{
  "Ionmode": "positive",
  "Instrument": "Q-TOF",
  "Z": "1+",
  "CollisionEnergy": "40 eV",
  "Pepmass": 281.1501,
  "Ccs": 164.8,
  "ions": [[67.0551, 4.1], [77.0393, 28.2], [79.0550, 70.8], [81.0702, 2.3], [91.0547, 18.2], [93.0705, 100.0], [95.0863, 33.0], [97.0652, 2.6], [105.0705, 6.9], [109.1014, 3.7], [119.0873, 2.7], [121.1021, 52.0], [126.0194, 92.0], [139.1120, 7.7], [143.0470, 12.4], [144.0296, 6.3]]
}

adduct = [M+H]+
formula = C14H20N2O4
smiles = O=C(NC1CCOC12CCCCC2)c1cc(CO)on1
